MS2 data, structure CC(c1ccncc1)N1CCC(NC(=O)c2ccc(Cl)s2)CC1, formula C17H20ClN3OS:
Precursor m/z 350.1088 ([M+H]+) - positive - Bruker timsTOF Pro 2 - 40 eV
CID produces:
peaks = [(69.056,5,"C4H7N+"),(77.039,11,"C6H5+"),(79.057,4),(80.049,13,"C5H6N+"),(81.071,4,"C6H9+"),(84.081,13,"C5H10N+"),(94.065,8,"C6H8N+"),(106.065,100,"C7H8N+"),(124.086,7),(144.950,24,"C5H2ClOS+"),(214.007,6),(214.011,16),(228.023,4)]
